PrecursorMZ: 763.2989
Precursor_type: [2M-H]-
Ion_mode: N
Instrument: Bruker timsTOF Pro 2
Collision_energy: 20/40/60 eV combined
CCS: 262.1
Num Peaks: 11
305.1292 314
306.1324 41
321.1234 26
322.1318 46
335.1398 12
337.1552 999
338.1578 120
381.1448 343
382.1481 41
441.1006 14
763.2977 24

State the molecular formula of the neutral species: C21H22N2O5. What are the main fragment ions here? 381.1448 C21H21N2O5-; 337.1552 C20H21N2O3-; 305.1292 C19H17N2O2-. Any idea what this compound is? 2-(3-{[2-methoxy-5-(pyrrolidine-1-carbonyl)phenyl]carbamoyl}phenyl)acetic acid. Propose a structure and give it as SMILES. COc1ccc(C(=O)N2CCCC2)cc1NC(=O)c1cccc(CC(=O)O)c1.
